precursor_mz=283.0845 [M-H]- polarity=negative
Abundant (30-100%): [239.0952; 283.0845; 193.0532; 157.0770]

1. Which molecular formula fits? C13H17ClN2O3
2. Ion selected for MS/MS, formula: C13H16ClN2O3-
3. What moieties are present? carboxylic acid, pyridine, piperidine, aryl chloride
4. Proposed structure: CCOC1CCCN(c2ncc(C(=O)O)cc2Cl)C1
5. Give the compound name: 5-chloro-6-(3-ethoxypiperidin-1-yl)pyridine-3-carboxylic acid
6. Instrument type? Bruker timsTOF Pro 2
7. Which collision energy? 20/40/60 eV combined
8. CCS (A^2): 184.7
